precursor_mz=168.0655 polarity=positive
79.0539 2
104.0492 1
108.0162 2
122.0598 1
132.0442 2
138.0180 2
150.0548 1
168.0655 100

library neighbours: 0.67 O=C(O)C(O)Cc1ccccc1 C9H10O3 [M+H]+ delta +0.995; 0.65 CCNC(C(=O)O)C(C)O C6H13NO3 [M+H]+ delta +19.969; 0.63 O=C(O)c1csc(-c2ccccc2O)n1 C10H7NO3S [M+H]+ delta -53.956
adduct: [M+H]+
formula: C8H9NO3
smiles: CCc1cc(C(=O)O)cc(=O)[nH]1
instrument: Orbitrap ID-X
collision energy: NCE 20%
